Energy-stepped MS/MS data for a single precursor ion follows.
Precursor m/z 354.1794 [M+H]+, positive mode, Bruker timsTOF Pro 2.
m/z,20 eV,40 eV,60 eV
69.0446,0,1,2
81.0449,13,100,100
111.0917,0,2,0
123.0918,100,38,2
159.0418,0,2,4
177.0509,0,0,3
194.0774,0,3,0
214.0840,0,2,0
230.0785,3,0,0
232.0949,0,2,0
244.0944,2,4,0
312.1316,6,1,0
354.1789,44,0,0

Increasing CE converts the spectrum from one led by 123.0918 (C7H11N2+) to one led by 81.0449 (C4H5N2+).
FRAGMENTS: 123.0918 C7H11N2+; 81.0449 C4H5N2+
FORMULA: C18H22F3N3O
SMILES: CC(C)n1nccc1CN1CC(O)CC1c1ccccc1C(F)(F)F
